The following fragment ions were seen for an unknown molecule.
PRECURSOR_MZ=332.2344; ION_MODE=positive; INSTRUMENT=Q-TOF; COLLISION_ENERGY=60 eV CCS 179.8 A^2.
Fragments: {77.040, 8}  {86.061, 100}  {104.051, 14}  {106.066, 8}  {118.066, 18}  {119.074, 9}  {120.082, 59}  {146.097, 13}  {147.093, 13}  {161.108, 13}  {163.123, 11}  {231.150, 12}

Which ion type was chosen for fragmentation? [M+H]+
Neutral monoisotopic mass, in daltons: 331.2260
Parent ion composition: C19H30N3O2+
Assignment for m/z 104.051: C7H6N+
Which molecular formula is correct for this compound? C19H29N3O2
Deduced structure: C1CN(c2ccccc2)CCN1C(=O)CCCNC(=O)CCCC
